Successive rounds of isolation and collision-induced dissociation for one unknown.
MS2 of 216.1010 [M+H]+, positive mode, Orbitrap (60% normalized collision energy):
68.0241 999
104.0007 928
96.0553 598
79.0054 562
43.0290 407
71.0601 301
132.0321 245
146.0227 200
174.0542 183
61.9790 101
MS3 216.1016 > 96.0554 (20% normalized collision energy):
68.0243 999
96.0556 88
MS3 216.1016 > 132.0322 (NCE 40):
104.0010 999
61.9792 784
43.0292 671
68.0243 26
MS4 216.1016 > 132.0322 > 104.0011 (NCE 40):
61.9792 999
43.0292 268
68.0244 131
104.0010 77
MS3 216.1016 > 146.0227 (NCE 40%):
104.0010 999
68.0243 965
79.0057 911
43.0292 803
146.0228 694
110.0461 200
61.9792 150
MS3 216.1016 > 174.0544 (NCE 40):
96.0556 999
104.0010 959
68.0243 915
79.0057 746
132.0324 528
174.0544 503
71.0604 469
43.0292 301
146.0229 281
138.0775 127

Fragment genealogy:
C8H15ClN5+ -(C5H10)-> C3H5ClN5+
C8H15ClN5+ -(C3H6)-> C5H9ClN5+
Elemental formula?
C8H14ClN5
Based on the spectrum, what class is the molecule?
Triazines / 1,3,5-triazines
Molecule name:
atrazine
In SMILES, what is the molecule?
N(c1nc(Cl)nc(NCC)n1)C(C)C
